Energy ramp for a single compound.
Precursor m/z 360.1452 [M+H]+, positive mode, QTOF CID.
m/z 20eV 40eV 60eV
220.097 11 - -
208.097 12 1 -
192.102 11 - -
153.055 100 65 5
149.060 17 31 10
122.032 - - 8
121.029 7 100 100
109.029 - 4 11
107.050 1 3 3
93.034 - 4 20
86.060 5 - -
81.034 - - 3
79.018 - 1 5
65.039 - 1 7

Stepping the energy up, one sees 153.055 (C8H9O3+) lose its lead to 121.029 (C7H5O2+).
FRAGMENTS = 220.097 C12H14NO3+; 208.097 C11H14NO3+; 192.102 C11H14NO2+; 153.055 C8H9O3+; 149.060 C9H9O2+; 121.029 C7H5O2+; 109.029 C6H5O2+; 93.034 C6H5O+
FORMULA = C19H21NO6
SMILES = COC(=O)c1cc(CN(C)C(=O)C2Oc3ccccc3OC2C)oc1C
NAME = methyl 2-methyl-5-{[N-methyl-1-(3-methyl-2,3-dihydro-1,4-benzodioxin-2-yl)formamido]methyl}furan-3-carboxylate
